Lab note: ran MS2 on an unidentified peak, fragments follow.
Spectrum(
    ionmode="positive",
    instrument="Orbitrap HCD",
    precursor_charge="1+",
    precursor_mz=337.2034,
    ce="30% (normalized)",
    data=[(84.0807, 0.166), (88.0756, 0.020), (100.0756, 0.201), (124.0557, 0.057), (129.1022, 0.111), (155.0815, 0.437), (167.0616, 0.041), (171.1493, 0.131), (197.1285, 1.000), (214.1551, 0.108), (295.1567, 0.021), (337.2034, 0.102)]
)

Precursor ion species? [M+H]+. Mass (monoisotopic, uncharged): 336.1962. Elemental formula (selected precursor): C17H26FN4O2+. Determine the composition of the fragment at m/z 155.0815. C7H11N2O2+. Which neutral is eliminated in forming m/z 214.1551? C7H6FN. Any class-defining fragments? 100.0756 = methylene-morpholinium. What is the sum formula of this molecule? C17H25FN4O2. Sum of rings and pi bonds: 7. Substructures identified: tertiary amine, urea, pyridine, morpholine, pyrrolidine, aryl fluoride. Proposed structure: CC(NC(=O)N1CC(C)C(N2CCOCC2)C1)c1cncc(F)c1.
